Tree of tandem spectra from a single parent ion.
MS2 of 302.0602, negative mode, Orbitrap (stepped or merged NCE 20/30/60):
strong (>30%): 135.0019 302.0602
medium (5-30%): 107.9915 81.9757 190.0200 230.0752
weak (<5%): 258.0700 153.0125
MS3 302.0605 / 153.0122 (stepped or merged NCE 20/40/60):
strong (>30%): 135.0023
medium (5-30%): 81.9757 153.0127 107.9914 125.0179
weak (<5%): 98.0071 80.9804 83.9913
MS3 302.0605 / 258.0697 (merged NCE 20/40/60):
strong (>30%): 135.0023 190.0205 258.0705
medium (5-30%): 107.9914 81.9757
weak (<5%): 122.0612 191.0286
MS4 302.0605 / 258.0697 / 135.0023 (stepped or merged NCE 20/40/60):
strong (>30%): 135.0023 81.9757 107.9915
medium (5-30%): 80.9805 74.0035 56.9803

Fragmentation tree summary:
C14H12N3O3S-, minus CO2 gives C13H12N3OS-, minus C7H9NO gives C6H3N2S-
adduct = [M-H]-
formula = C14H13N3O3S
smiles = O=C(O)C1CC2CCC1N2C(=O)c1ncnc2ccsc12
